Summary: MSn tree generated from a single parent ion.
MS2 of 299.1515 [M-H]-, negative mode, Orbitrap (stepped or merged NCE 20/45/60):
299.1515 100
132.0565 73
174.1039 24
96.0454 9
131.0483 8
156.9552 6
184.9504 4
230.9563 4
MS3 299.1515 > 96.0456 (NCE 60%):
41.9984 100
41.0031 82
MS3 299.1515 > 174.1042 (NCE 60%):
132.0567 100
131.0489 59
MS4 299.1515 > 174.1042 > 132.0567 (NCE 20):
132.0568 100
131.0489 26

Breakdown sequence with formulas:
C16H19N4O2- -(C11H13N3O)-> C5H6NO-
C16H19N4O2- -(C6H7NO2)-> C10H12N3- -(C3H6)-> C7H6N3-
MolecularFormula: C16H20N4O2
Suggested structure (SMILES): CCCn1c(NC(=O)C2CCCC(=O)N2)nc2ccccc21
